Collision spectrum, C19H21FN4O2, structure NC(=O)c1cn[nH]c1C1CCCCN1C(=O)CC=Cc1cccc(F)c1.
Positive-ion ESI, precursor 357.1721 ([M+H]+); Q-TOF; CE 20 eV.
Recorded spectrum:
(177.1143, 97) (178.0984, 999) (195.1249, 288) (340.1454, 86)(C19H19FN3O2+) (357.1727, 411)(C19H22FN4O2+)
CCS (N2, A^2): 188.2
